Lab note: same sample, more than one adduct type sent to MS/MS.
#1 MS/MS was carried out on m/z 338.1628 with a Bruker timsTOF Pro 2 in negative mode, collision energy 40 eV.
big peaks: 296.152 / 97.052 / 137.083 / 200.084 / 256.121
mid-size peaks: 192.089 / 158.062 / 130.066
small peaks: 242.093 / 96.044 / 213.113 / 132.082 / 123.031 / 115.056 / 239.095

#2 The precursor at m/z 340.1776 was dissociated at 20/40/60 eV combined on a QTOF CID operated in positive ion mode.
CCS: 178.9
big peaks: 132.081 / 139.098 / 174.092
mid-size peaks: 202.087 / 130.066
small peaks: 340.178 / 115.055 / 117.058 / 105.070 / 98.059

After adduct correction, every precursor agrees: 339.1701 from 338.1628 as [M-H]-, 339.1703 from 340.1776 as [M+H]+.
Based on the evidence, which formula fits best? C18H21N5O2
Major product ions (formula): from the [M+H]+ precursor, 202.087 C12H12NO2+; 174.092 C11H12NO+; 139.098 C6H11N4+; 132.081 C9H10N+; 130.066 C9H8N+
Proposed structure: CC(=O)N1Cc2ccccc2CC1C(=O)Nc1nnc(C)n1C1CC1
